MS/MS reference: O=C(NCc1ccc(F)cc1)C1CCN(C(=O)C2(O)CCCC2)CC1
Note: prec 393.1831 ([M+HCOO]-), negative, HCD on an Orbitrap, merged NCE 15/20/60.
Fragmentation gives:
44.998 100
83.050 2 C5H7O-
150.036 2 C8H5FNO-
233.109 3 C13H14FN2O-
235.125 19 C13H16FN2O-
347.177 68 C19H24FN2O3-
393.183 11
